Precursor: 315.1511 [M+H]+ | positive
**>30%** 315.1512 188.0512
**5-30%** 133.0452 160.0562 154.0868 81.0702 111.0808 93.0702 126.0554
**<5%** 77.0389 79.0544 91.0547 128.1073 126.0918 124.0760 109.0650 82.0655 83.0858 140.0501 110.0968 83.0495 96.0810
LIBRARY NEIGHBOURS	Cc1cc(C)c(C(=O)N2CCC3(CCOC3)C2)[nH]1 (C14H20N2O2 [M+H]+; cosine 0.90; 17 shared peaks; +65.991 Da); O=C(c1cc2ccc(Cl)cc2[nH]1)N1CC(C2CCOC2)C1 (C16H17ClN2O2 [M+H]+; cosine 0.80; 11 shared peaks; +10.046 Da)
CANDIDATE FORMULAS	C10H21ClF2N6O (+1.5 ppm), C9H21F2N6O2P (+2.1 ppm), C18H19FN2O2 (+2.4 ppm), C16H27O2PS (-9.9 ppm); 40 CHNOPSFCl formulas within 10 ppm
FORMULA	C18H19FN2O2
PRECURSOR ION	C18H20FN2O2+
FRAGMENTS	188.0512 C11H7FNO+; 160.0562 C10H7FN+; 154.0868 C8H12NO2+
DIAGNOSTIC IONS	77.0389 = phenyl
SMILES	O=C(c1c[nH]cc1-c1ccc(F)cc1)N1CCC2(CCOC2)C1
INSTRUMENT	Bruker timsTOF Pro 2
COLLISION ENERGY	20/40/60 eV combined
CCS	175.0
